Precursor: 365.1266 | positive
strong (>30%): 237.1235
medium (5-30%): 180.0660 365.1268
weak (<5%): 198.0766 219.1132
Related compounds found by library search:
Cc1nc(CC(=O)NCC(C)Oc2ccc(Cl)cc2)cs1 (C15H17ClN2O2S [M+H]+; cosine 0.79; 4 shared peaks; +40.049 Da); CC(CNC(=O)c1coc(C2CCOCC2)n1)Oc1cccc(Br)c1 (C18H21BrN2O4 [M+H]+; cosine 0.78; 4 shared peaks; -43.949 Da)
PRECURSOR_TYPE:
[M+H]+
Formula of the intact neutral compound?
C18H21ClN2O4
Best-matching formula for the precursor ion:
C18H22ClN2O4+
Annotate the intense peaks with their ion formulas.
237.1235 C12H17N2O3+; 180.0660 C9H10NO3+
Write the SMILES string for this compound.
CC(CNC(=O)c1coc(C2CCOCC2)n1)Oc1ccc(Cl)cc1
So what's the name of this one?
N-[2-(4-chlorophenoxy)propyl]-2-(oxan-4-yl)-1,3-oxazole-4-carboxamide
MS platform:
Bruker timsTOF Pro 2
Collision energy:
20 eV
Collision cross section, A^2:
195.4
